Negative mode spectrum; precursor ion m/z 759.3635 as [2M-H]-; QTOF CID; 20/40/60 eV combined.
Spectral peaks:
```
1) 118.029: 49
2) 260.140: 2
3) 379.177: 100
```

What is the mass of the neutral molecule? 380.1848. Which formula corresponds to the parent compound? C21H24N4O3. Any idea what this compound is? rac-3-({1-[(5R,7S)-5,7-dimethyl-1H,4H,5H,7H-pyrano[3,4-c]pyrazole-3-carbonyl]piperidin-4-yl}oxy)benzonitrile. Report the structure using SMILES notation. CC1Cc2c(C(=O)N3CCC(Oc4cccc(C#N)c4)CC3)n[nH]c2C(C)O1.
